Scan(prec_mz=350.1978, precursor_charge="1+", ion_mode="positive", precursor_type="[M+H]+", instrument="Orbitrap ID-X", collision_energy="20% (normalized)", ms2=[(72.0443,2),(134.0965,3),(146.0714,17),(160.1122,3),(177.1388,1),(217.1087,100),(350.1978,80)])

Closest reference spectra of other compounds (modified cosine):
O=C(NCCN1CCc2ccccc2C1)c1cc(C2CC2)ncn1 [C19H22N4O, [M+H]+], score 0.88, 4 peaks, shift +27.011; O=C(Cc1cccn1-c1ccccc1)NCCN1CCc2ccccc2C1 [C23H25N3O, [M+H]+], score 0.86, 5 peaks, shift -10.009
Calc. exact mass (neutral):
349.1903
Which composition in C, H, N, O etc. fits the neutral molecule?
C20H23N5O
Peak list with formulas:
217.1087 C11H13N4O+; 146.0714 C8H8N3+; 134.0965 C9H12N+
Rings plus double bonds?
12
Which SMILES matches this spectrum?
c1(C)cnc2c(cnn2CC(=O)NCCN2CCc3ccccc3C2)c1
